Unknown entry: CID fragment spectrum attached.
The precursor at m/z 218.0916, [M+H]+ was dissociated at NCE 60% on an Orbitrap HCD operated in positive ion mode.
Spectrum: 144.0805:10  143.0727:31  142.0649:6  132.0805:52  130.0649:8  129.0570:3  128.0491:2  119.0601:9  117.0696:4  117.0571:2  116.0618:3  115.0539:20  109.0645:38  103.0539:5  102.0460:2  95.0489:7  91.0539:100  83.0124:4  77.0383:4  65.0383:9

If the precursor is [M+H]+, then M = 218.0916 - 1.0073 = 217.0843 Da.
Within 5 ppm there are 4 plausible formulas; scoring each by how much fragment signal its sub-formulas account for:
C6H12ClN7 +0.2 ppm, 4%
C8H15ClF3N -0.9 ppm, 0%
C6H11F4N3O +2.3 ppm, 46%
C11H11N3O2 -3.7 ppm, 100%
Given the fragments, C11H11N3O2 is the most plausible formula (-3.7 ppm; RDBE 8).
Formulas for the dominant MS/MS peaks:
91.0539 C7H7+, loss of C4H5N3O2
77.0383 C6H5+, loss of C5H7N3O2; phenyl
Fragments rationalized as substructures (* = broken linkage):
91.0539 *c1cccc(C)c1
77.0383 *c1cccc(*)c1
Final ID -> Cc1cccc(-n2nnc(C(=O)O)c2C)c1 | C11H11N3O2
